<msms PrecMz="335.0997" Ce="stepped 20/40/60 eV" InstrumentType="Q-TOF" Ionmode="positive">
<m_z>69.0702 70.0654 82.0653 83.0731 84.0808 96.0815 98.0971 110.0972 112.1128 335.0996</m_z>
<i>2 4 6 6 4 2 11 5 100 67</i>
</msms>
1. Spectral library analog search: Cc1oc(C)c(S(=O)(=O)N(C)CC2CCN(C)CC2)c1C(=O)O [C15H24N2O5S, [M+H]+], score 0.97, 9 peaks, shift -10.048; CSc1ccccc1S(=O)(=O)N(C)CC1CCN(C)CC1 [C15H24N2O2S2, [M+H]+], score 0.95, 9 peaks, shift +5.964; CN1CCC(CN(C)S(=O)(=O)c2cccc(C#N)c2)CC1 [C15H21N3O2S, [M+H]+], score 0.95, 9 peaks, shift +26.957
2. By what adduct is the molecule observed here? [M+H]+
3. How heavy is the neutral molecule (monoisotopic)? 334.0918
4. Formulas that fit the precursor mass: C14H20ClFN2O2S (+1.9 ppm), C12H22ClF2O4P (+3.6 ppm), C9H15ClN8O4 (+5.8 ppm), C16H21Cl2FO2 (+6.5 ppm), C11H20F2O7S (+7.9 ppm); 90 CHNOPSFCl formulas within 10 ppm
5. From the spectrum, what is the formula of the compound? C14H20ClFN2O2S
6. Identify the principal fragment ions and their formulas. 112.1128 C7H14N+, 98.0971 C6H12N+, 83.0731 C5H9N+
7. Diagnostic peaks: 84.0808 = tetrahydropyridinium (piperidine type)
8. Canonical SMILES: C1CN(C)CCC1CN(C)S(=O)(=O)c1ccc(F)cc1Cl
